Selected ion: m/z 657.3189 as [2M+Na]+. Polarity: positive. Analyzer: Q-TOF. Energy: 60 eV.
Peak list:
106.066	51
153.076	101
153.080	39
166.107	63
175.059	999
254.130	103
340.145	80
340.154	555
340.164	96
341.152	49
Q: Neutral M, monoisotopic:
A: 317.1652
Q: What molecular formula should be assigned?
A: C16H20FN5O
Q: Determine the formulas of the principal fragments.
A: 175.059 C6H8N4NaO+; 153.076 C6H9N4O+
Q: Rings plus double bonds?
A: 9
Q: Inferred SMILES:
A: CC(NC(=O)N1CCC(c2cccc(F)c2)C1)c1nncn1C
Q: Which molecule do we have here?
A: 3-(3-fluorophenyl)-N-[1-(4-methyl-4H-1,2,4-triazol-3-yl)ethyl]pyrrolidine-1-carboxamide
